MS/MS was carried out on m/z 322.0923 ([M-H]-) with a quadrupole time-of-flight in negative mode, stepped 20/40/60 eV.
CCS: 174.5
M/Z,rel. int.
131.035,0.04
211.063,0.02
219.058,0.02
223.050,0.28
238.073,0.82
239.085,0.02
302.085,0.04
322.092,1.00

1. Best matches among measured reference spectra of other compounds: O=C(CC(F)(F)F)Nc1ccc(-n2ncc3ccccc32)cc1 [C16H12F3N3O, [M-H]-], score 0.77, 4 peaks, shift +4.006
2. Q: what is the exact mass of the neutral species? 323.0994
3. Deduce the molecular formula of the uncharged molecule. C14H12F3N5O
4. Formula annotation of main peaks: 302.085 C14H10F2N5O-; 238.073 C12H8N5O-; 131.035 C6H3N4-
5. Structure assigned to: 9-methyl-N-[3-(2,2,2-trifluoroethoxy)phenyl]-9H-purin-6-amine
6. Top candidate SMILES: Cn1cnc2c(Nc3cccc(OCC(F)(F)F)c3)ncnc21
